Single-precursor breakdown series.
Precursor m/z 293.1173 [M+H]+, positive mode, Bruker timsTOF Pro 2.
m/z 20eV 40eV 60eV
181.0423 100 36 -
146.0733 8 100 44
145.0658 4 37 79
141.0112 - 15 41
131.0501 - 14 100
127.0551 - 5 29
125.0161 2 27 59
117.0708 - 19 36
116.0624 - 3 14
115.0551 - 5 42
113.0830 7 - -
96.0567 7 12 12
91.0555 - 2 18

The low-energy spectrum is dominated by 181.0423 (C10H10ClO+), the high-energy spectrum by 131.0501 (C9H7O+).
{"fragments": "181.0423 C10H10ClO+; 145.0658 C10H9O+; 141.0112 C7H6ClO+; 131.0501 C9H7O+; 127.0551 C10H7+; 125.0161 C7H6Cl+; 117.0708 C9H9+; 116.0624 C9H8+", "formula": "C14H17ClN4O", "smiles": "Cn1ncc(CNC2CCCOc3c(Cl)cccc32)n1"}
